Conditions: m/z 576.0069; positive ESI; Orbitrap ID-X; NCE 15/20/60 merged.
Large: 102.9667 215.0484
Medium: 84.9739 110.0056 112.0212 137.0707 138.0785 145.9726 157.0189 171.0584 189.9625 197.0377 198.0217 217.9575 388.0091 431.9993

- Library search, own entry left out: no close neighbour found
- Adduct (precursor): [M+H]+
- Neutral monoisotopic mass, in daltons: 575.0021
- Which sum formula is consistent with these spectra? C17H17N7O8S4
- Formula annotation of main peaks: 217.9575 C6H4NO4S2+; 215.0484 C8H11N2O3S+; 197.0377 C8H9N2O2S+; 189.9625 C5H4NO3S2+; 102.9667 C3H3S2+
- What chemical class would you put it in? Lactams / Beta lactams
- Anyone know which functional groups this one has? carboxylic acid, amide, lactam, methoxy, thioether
- Resolved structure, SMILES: COC1(NC(=O)C2SC(=C(C(N)=O)C(=O)O)S2)C(=O)N2C(C(=O)O)=C(CSc3nnnn3C)CSC21
- What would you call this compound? cefotetan
